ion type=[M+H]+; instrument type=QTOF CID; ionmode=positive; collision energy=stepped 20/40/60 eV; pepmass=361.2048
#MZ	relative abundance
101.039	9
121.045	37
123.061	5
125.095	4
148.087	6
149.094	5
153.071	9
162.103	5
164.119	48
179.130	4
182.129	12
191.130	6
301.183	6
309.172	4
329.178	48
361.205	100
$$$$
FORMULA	C19H25FN4O2
NAME	2-(2-fluorophenyl)-2-methoxy-N-[2-(propan-2-yl)-5H,6H,7H,8H-[1,2,4]triazolo[1,5-a]pyridin-6-yl]propanamide
SMILES	COC(C)(C(=O)NC1CCc2nc(C(C)C)nn2C1)c1ccccc1F
